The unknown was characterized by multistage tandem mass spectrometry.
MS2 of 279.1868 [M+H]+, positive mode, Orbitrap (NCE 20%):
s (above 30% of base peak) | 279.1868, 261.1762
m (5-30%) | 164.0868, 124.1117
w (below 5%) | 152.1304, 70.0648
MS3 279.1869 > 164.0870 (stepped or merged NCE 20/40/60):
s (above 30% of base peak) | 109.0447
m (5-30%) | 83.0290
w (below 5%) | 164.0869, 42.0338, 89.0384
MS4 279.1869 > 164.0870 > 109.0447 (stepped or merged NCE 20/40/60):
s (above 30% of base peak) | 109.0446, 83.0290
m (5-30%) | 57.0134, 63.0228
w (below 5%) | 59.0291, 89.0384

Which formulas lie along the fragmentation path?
C16H24FN2O+ -(C6H13NO)-> C10H11FN+ -(C3H5N)-> C7H6F+
Q: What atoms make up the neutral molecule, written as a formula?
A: C16H23FN2O
Q: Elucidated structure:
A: OC(CN1CCN(Cc2ccccc2F)CC1)C1CC1
